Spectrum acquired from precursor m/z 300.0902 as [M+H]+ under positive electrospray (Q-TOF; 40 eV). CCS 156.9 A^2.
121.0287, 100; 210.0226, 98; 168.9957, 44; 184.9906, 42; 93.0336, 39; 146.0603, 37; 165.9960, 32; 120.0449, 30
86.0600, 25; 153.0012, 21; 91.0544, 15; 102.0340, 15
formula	C13H17NO5S
fragments	210.0226 C9H8NO3S+, 184.9906 C7H5O4S+, 168.9957 C7H5O3S+, 165.9960 C7H4NO2S+, 153.0012 C7H5O2S+, 121.0287 C7H5O2+, 93.0336 C6H5O+, 86.0600 C4H8NO+
smiles	CCC1COCCN1S(=O)(=O)c1ccccc1C(=O)O
